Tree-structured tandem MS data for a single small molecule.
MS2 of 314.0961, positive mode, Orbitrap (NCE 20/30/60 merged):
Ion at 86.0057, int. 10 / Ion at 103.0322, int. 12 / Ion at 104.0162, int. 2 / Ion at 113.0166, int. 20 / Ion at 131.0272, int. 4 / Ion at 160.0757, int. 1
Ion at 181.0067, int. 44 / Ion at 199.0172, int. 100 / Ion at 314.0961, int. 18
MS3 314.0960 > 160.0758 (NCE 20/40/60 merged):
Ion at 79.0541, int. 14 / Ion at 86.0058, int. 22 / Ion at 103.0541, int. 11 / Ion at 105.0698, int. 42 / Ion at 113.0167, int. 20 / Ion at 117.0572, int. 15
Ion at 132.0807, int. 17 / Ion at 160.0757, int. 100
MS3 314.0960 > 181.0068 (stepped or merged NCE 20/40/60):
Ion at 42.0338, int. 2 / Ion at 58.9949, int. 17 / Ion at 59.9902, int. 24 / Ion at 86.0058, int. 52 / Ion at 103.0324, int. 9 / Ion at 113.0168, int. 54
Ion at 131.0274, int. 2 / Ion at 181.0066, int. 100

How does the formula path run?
C16H16N3O2S+ -(C6H6N2OS)-> C10H10NO+
C16H16N3O2S+ -(C9H11N)-> C7H5N2O2S+
Precursor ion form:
[M+H]+
Predicted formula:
C16H15N3O2S
Assigned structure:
CC1Cc2ccccc2N1C(=O)c1cnc2n(c1=O)CCS2
